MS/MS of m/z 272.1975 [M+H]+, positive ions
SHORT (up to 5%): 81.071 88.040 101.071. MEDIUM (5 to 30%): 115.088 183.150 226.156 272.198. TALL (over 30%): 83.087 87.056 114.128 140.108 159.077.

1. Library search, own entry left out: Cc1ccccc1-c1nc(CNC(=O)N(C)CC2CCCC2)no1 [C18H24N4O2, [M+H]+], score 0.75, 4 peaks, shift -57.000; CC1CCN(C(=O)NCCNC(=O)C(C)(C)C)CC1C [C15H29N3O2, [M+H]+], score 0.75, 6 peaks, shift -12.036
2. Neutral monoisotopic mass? 271.1896
3. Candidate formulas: C13H25N3O3 (+2.3 ppm), C11H22FN7 (-6.8 ppm), C13H25F4N (-7.7 ppm)
4. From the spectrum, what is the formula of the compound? C13H25N3O3
5. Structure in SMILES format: CCOC(=O)NCCNC(=O)N(C)CC1CCCC1
6. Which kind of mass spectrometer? Bruker timsTOF Pro 2
7. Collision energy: stepped 20/40/60 eV
8. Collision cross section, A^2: 168.9
